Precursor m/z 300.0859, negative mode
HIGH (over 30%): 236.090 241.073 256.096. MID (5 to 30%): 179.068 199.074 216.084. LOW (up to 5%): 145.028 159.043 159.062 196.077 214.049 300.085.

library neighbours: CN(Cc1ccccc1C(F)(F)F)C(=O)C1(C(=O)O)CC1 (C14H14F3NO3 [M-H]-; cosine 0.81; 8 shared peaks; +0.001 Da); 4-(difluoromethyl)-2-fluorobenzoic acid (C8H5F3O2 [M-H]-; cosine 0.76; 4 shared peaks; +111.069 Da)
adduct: [M-H]-
neutral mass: 301.0926
candidate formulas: C14H14F3NO3 (+2.0 ppm), C16H15NO5 (-6.1 ppm), C20H12FNO (+9.6 ppm); 44 CHNOPSFCl formulas within 10 ppm
formula: C14H14F3NO3
fragments: 256.096 C13H13F3NO-, 241.073 C12H10F3NO-, 196.077 C13H10NO-
neutral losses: CO2 (carbon dioxide) to 256.096
smiles: CN(Cc1cccc(C(F)(F)F)c1)C(=O)C1(C(=O)O)CC1
name: 1-[methyl({[3-(trifluoromethyl)phenyl]methyl})carbamoyl]cyclopropane-1-carboxylic acid
instrument: Bruker timsTOF Pro 2
collision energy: 20 eV
ccs: 167.8
